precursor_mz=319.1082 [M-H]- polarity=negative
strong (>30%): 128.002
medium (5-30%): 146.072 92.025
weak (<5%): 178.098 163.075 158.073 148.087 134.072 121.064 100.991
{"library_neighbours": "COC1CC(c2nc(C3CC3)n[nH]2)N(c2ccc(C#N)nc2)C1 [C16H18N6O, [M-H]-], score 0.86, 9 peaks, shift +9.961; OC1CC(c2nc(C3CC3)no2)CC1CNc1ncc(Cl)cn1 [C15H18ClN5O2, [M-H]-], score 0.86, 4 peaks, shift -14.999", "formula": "C14H17ClN6O", "groups": "methoxy, pyrrolidine, pyrimidine, aryl chloride", "smiles": "c1(N2CC(OC)CC2c2nc(C3CC3)n[nH]2)ncc(Cl)cn1", "name": "5-chloro-2-[(2S,4R)-2-(3-cyclopropyl-1H-1,2,4-triazol-5-yl)-4-methoxypyrrolidin-1-yl]pyrimidine", "instrument": "Bruker timsTOF Pro 2", "collision_energy": "40 eV", "ccs": "179.8"}
